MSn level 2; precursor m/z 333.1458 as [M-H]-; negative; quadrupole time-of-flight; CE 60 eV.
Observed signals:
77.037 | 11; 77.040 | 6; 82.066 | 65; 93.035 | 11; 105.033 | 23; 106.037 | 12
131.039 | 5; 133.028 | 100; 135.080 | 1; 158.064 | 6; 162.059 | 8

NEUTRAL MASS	334.1529
FRAGMENTS	162.059 C9H8NO2-, 158.064 C10H8NO-, 93.035 C6H5O-, 82.066 C5H8N-, 77.040 C6H5-
FORMULA	C17H22N2O5
RDBE	8
SMILES	C(=O)(O)C1(N2CCN(C(=O)c3ccccc3OC)CC2)CCOC1
